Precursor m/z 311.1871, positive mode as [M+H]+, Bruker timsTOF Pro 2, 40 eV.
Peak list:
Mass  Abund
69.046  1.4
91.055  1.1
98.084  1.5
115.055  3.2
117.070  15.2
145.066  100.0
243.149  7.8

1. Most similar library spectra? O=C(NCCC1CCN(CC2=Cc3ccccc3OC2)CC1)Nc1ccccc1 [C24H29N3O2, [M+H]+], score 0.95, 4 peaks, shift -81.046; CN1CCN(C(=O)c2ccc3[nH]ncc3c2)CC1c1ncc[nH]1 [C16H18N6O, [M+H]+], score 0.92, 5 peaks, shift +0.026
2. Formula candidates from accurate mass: C18H22N4O (+1.5 ppm), C12H27ClN4O3 (+8.6 ppm), C15H32ClO2P (-9.7 ppm); 23 CHNOPSFCl formulas within 10 ppm
3. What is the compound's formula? C18H22N4O
4. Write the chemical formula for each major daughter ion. 243.149 C15H19N2O+; 145.066 C10H9O+; 117.070 C9H9+; 115.055 C9H7+
5. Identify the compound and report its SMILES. CN1CCN(C(=O)c2cccc3c2CCC3)CC1c1ncc[nH]1
6. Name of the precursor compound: 4-(2,3-dihydro-1H-indene-4-carbonyl)-2-(1H-imidazol-2-yl)-1-methylpiperazine
